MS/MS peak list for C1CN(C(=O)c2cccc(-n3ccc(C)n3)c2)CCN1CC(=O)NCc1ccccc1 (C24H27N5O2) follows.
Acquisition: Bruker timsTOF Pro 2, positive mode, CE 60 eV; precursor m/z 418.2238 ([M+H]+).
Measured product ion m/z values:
	{89.0391, 2}
	{91.0549, 2}
	{116.0504, 30}
	{117.0453, 5}
	{130.0663, 13}
	{142.0537, 4}
	{155.0612, 4}
	{156.0688, 5}
	{157.0771, 100}
	{185.0721, 49}
Ion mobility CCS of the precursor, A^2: 211.8
